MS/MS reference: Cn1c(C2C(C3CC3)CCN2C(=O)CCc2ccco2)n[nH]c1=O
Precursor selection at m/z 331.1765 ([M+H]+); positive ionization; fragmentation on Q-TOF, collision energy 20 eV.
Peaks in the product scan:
Large (over 30%)	209.140 [C10H17N4O+],331.177 [C17H23N4O3+],110.097 [C7H12N+]
Medium (5 to 30%)	192.114 [C10H14N3O+],180.114 [C9H14N3O+],232.134 [C14H18NO2+],100.051 [C3H6N3O+]
Small (up to 5%)	81.034 [C5H5O+]
Ion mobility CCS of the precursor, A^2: 171.6
